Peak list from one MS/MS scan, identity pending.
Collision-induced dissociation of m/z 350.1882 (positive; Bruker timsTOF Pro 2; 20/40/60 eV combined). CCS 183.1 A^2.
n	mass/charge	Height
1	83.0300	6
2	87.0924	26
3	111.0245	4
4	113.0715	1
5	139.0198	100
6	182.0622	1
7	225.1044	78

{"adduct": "[M+H]+", "neutral_mass": "349.1802", "precursor_ion": "C18H25FN3O3+", "fragments": "225.1044 C11H14FN2O2+; 139.0198 C7H4FO2+; 111.0245 C6H4FO+; 87.0924 C4H11N2+; 83.0300 C5H4F+", "formula": "C18H24FN3O3", "rdbe": "8", "groups": "amide; phenol; urea; benzene ring; piperazine; aryl fluoride", "smiles": "c1cc(C(=O)N2CCN(C(=O)NC3CCCCC3)CC2)c(F)cc1O"}
